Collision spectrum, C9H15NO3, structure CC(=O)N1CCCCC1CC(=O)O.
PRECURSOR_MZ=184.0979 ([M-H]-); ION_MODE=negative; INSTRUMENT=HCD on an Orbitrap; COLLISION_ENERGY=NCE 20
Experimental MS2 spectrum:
+++, > 30 % | 140.108, 142.087
++, 5–30 % | 58.029, 184.097
